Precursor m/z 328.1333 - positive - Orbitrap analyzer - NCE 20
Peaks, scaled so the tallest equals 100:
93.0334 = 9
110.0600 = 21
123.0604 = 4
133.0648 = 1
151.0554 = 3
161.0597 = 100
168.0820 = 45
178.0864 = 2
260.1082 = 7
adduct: [M+H]+
formula: C19H18FNO3
smiles: O=C(CCc1ccccc1F)NCC(c1ccco1)c1ccco1
